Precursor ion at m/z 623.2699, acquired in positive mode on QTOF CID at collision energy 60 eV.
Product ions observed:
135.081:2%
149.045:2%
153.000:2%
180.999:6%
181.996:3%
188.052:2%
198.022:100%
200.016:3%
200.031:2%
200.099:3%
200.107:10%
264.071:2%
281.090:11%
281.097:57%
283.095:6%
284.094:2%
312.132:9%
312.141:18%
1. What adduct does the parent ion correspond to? [2M+H]+
2. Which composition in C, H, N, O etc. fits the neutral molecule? C14H21N3O3S
3. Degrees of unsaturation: 6
4. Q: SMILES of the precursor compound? CNC1CCCN(C(=O)c2ccc(C)c(S(N)(=O)=O)c2)C1
